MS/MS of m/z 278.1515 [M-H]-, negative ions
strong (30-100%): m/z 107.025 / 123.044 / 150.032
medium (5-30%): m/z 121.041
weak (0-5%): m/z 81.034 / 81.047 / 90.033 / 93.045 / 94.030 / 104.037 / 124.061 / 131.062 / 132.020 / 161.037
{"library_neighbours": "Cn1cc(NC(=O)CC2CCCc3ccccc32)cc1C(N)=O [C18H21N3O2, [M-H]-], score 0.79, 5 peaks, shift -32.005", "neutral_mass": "279.1583", "candidate_formulas": "C14H21N3O3 (+1.7 ppm), C11H22FN3O4 (-2.4 ppm), C9H22ClN7O (+4.8 ppm), C8H22N7O2P (+5.4 ppm), C14H21F4N (-8.0 ppm); 10 CHNOPSFCl formulas within 10 ppm", "formula": "C14H21N3O3", "fragments": "150.032 C6H4N3O2-, 123.044 C7H7O2-, 121.041 C6H5N2O-, 107.025 C5H3N2O-, 93.045 C5H5N2-, 81.047 C4H5N2-", "groups": "amide", "smiles": "c1(NC(=O)C2CCCOC2CC)cc(C(N)=O)n(C)c1", "instrument": "Bruker timsTOF Pro 2", "collision_energy": "60 eV", "ccs": "174.3"}
